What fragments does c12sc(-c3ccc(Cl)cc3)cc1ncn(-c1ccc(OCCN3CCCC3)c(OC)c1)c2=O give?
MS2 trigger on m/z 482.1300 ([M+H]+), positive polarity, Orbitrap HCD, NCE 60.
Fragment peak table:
[
(44.0494) 28
(55.0541) 111
(56.0493) 406
(69.0697) 66
(70.0649) 558
(71.0727) 365
(84.0806) 303
(96.0805) 51
(98.0962) 999
]
